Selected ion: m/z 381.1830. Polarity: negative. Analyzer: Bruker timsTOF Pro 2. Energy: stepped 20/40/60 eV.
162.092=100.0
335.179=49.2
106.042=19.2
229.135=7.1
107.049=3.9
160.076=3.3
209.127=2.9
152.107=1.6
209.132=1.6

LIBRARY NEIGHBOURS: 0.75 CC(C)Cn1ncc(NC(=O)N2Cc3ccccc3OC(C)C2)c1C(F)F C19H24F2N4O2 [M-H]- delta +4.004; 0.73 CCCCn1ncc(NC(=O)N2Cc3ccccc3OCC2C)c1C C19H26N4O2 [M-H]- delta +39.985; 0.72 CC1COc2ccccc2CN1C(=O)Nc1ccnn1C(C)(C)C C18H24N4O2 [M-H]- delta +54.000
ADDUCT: [M+HCOO]-
NEUTRAL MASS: 336.1849
FORMULA: C18H25FN2O3
NEUTRAL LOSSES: CH2O2 (formic acid from the adduct) to 335.179
SMILES: CC1CN(C(=O)NCC2(CF)CCOCC2)Cc2ccccc2O1
